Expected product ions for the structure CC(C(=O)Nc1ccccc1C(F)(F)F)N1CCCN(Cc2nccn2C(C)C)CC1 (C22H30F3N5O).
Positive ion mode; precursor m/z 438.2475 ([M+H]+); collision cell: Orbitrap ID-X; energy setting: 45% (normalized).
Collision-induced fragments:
[58.0649,80][C3H8N+] [70.0648,158][C4H8N+] [72.0441,40][C3H6NO+] [81.0444,600][C4H5N2+] [82.0648,77][C5H8N+] [84.0805,152][C5H10N+] [86.0597,44][C4H8NO+] [96.0804,163][C6H10N+] [99.0914,40][C5H11N2+] [112.0992,564][C6H12N2+] [123.0914,999][C7H11N2+] [139.1228,158][C8H15N2+] [254.0787,179][C13H11F3NO+] [259.1053,136][C12H14F3N2O+] [271.1061,48][C13H14F3N2O+] [328.1632,107][C16H21F3N3O+].
